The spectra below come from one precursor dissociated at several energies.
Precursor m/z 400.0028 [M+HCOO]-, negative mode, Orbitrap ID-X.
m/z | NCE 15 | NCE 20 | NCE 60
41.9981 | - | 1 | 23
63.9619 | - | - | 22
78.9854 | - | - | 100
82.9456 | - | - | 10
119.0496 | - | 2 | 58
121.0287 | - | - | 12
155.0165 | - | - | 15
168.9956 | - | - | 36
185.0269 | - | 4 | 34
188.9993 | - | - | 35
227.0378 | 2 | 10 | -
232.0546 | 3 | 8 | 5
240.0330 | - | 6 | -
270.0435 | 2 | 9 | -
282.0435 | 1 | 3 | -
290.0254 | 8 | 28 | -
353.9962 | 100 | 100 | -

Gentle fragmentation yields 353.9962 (C12H14Cl2NO5S-) as the main ion, while stronger fragmentation makes 78.9854 (CH3O2S-) the main ion.
1. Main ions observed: 353.9962 C12H14Cl2NO5S-; 290.0254 C11H13ClNO4S-; 185.0269 C8H9O3S-; 155.0165 C7H7O2S-; 119.0496 C8H7O-; 78.9854 CH3O2S-; 63.9619 O2S-; 41.9981 CNO-
2. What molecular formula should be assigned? C12H15Cl2NO5S
3. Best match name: thiamphenicol
4. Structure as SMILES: CS(=O)(=O)c1ccc(C(O)C(CO)NC(=O)C(Cl)Cl)cc1
